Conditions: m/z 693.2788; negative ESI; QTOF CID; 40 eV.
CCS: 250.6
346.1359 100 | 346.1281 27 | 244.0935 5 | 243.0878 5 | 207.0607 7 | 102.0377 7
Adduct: [2M-H]-
Formula: C16H21N5O2S
Smiles: CNC(=O)c1ccc(CN(C)C(=O)Nc2nnc(C(C)C)s2)cc1
